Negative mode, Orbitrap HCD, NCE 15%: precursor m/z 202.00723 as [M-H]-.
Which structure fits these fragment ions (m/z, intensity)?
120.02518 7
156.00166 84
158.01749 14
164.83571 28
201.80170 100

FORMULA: C8H7ClFNO2
NEUTRAL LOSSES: CO2 (carbon dioxide) to 158.01749, CH2O2 (formic acid (or H2O + CO)) to 156.00166
SMILES: NC(C(=O)O)c1ccc(Cl)c(F)c1
